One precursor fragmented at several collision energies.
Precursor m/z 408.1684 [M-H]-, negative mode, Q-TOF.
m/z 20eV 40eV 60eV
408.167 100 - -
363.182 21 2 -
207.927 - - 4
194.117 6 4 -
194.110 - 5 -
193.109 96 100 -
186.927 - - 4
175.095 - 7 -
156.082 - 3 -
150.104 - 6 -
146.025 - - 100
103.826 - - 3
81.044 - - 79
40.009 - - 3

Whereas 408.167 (C21H22N5O4-) is the most intense fragment under gentle conditions, 146.025 (C8H4NO2-) prevails under harsh ones.
{"formula": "C21H23N5O4", "smiles": "NC(=O)c1cc(C2CCCN(C(=O)CCCN3C(=O)c4ccccc4C3=O)C2)n[nH]1"}
